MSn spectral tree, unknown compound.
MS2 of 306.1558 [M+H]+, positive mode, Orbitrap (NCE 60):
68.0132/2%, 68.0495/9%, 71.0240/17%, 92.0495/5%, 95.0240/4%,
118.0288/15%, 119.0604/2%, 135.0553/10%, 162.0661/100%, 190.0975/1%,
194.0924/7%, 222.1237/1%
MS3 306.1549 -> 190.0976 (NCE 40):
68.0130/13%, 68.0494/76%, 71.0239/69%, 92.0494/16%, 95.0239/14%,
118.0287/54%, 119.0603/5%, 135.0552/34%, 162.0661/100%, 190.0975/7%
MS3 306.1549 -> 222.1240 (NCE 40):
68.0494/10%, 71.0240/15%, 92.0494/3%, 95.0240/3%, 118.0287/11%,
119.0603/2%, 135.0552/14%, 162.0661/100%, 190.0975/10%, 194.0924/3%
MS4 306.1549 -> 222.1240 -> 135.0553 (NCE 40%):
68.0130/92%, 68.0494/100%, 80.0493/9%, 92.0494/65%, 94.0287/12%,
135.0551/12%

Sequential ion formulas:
C14H20N5O3+ -(C4H8N2O2)-> C10H12N3O+
C14H20N5O3+ -(C3H4N2O)-> C11H16N3O2+ -(C4H9NO)-> C7H7N2O+
Formula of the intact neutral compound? C14H19N5O3
Proposed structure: CCOc1cc(N2CC(OC)CC2c2nnc(C)o2)ncn1
